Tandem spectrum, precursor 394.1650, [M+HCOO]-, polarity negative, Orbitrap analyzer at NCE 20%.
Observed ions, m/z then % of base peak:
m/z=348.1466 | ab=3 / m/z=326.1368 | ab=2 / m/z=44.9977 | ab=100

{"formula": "C17H24ClN5O", "rdbe": "8", "smiles": "OC1CC(Cn2cc(Cl)cn2)CC1NCc1cn(C)nc1C1CC1"}
